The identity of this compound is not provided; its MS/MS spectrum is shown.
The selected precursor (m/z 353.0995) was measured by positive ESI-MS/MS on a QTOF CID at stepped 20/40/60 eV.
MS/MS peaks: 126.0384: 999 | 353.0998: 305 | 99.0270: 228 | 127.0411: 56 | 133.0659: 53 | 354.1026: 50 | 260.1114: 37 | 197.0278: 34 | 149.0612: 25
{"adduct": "[M+H]+", "neutral_mass": "352.0915", "precursor_ion": "C16H21N2O3S2+", "fragments": "197.0278 C9H9O3S+; 133.0659 C9H9O+; 126.0384 C6H8NS+", "formula": "C16H20N2O3S2", "rdbe": "8", "groups": "sulfonamide; benzene ring; thiazole", "name": "N-[(5-ethyl-1,3-thiazol-2-yl)methyl]-N,2-dimethyl-2,3-dihydro-1-benzofuran-5-sulfonamide", "smiles": "CCc1cnc(CN(C)S(=O)(=O)c2ccc3c(c2)CC(C)O3)s1"}
